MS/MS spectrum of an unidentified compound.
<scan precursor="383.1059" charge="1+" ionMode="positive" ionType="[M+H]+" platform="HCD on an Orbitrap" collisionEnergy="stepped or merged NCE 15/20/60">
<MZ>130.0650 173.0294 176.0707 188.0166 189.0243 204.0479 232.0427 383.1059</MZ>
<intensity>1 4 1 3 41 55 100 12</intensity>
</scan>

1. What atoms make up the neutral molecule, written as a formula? C20H18N2O4S
2. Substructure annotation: amide; methoxy; thioether; benzene ring; pyridine
3. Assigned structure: COc1cccc2c(SCC(=O)Nc3ccc4c(c3)OCCO4)nccc12
